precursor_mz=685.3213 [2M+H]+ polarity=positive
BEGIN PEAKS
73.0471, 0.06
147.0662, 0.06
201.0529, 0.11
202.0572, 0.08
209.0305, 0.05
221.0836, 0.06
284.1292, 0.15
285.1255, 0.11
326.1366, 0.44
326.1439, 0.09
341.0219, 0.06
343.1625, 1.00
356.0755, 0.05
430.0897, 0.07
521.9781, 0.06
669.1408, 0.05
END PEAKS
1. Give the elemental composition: C17H21F3N2O2
2. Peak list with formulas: 343.1625 C17H22F3N2O2+; 326.1366 C17H19F3NO2+
3. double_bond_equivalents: 7
4. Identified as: 2-{1-[4-(3,3,3-trifluoropropyl)benzoyl]piperidin-2-yl}acetamide
5. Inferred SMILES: NC(=O)CC1CCCCN1C(=O)c1ccc(CCC(F)(F)F)cc1
6. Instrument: Bruker timsTOF Pro 2
7. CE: 20/40/60 eV combined
